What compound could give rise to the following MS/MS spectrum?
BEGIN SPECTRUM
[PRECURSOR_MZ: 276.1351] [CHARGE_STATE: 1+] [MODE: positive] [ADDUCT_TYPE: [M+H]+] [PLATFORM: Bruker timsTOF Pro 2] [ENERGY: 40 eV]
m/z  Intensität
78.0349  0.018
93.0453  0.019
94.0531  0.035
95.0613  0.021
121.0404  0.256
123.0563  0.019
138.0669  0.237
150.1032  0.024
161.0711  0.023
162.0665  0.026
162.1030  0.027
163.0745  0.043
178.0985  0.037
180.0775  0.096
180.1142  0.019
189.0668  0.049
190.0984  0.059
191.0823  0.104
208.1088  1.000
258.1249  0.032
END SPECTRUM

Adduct [M+H]+ -> M = 276.1351 - 1.0073 = 275.1278 Da
Formula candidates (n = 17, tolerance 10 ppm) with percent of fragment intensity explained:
C14H17N3O3 +3.0 ppm, 95%
C9H18ClN7O +6.1 ppm, 22%
C8H18N7O2P +6.8 ppm, 95%
Fragment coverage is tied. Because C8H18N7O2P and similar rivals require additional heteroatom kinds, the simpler C14H17N3O3 is chosen (+3.0 ppm; RDBE 8).
Peak-by-peak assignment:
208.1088 C10H14N3O2+, loss of C4H4O
191.0823 C10H11N2O2+, loss of C4H7NO
180.0775 C8H10N3O2+, loss of C6H8O
138.0669 C6H8N3O+, loss of C8H10O2
121.0404 C6H5N2O+, loss of C8H13NO2
Q: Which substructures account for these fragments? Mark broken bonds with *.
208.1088 *Nc1cc(C(=O)NC2CCOC2)ccn1
191.0823 *c1cc(C(=O)NC2CCOC2)ccn1
138.0669 *NC(=O)c1ccnc(N*)c1
Correct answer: O=C(NC1CCOC1)c1ccnc(NC(=O)C2CC2)c1 with formula C14H17N3O3
